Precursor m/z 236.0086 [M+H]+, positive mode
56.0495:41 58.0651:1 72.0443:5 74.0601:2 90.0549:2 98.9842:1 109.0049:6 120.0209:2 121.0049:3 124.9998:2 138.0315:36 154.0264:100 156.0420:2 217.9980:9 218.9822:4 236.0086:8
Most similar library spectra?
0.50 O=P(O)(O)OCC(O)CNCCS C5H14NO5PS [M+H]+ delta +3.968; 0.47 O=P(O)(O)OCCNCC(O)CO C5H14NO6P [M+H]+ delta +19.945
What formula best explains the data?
C3H11NO7P2
Major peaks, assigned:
218.9822 C3H9O7P2+, 217.9980 C3H10NO6P2+, 154.0264 C3H9NO4P+, 138.0315 C3H9NO3P+, 121.0049 C3H6O3P+, 109.0049 C2H6O3P+, 72.0443 C3H6NO+, 56.0495 C3H6N+
Neutral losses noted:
H3N (ammonia) to 218.9822, H2O (water) to 217.9980, H3O4P (phosphoric acid) to 138.0315
SMILES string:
NCCC(O)(P(=O)(O)O)P(=O)(O)O
Annotated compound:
Pamidronic acid
MS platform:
Orbitrap ID-X
Which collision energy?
NCE 20
